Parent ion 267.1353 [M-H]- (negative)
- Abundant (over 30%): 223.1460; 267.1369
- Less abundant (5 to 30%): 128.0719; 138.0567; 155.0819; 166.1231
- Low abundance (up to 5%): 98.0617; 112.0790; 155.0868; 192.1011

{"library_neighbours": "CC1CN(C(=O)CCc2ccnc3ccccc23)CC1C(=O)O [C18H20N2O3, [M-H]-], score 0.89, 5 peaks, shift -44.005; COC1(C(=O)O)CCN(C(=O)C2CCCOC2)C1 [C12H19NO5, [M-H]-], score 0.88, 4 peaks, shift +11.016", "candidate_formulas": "C13H20N2O4 (+1.0 ppm), C11H22F2N2OS (+1.8 ppm), C16H19F3 (-4.9 ppm), C13H20F4O (-9.1 ppm); 16 CHNOPSFCl formulas within 10 ppm", "formula": "C13H20N2O4", "neutral_losses": "CO2 (carbon dioxide) to 223.1460", "smiles": "CN1CCC(C(=O)N2CCCC(C(=O)O)C2)CC1=O", "instrument": "Bruker timsTOF Pro 2", "collision_energy": "stepped 20/40 eV", "ccs": "166.9"}
